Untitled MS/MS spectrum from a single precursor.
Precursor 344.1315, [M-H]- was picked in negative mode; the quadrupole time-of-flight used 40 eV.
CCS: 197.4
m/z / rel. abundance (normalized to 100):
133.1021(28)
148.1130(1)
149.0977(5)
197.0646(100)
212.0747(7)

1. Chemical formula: C19H23NO3S
2. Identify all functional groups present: alcohol, sulfonamide, benzene ring
3. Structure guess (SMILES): CC(C)(C)c1ccc(S(=O)(=O)NC2c3ccccc3CC2O)cc1
